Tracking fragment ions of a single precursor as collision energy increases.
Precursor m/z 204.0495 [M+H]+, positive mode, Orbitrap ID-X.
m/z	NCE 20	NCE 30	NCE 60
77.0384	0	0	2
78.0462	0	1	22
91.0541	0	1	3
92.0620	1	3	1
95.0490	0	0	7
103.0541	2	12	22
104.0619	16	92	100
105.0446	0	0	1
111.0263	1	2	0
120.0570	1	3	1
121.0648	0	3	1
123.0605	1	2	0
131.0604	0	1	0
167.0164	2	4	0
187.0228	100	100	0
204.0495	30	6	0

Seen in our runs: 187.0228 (C8H8FO2S+) tops the low-energy scan, 104.0619 (C8H8+) tops the high-energy scan.
Main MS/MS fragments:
187.0228 C8H8FO2S+; 104.0619 C8H8+; 103.0541 C8H7+; 78.0462 C6H6+
Which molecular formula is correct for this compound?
C8H10FNO2S
What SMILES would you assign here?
NCCc1ccc(S(=O)(=O)F)cc1
